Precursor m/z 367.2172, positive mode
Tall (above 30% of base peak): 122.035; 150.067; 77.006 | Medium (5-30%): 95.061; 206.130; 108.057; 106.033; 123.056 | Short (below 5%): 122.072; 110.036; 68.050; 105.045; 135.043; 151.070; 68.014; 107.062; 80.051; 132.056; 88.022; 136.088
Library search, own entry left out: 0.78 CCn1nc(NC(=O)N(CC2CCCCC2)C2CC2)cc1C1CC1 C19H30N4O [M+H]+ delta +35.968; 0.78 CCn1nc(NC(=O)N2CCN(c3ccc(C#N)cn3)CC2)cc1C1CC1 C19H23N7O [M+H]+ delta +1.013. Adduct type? [M+H]+. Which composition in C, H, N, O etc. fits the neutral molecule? C18H30N4O2S. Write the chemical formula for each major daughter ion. 150.067 C7H8N3O+, 95.061 C5H7N2+, 77.006 C2H5OS+. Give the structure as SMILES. CC(C)Cn1ncc(NC(=O)N2CCS(=O)C(C)(C)CC2)c1C1CC1. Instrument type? Bruker timsTOF Pro 2. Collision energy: 60 eV. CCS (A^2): 189.2.
